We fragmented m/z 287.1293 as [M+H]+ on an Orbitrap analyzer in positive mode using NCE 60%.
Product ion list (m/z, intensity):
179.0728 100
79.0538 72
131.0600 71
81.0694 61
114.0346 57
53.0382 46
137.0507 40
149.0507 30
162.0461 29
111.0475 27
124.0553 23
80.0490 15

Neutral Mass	286.1230
Formula	C15H15FN4O
Groups	amide; pyridine; pyrazole; aryl fluoride
Smiles	O=C(Nc1ccn(-c2ncccc2F)n1)C1CC12CCC2
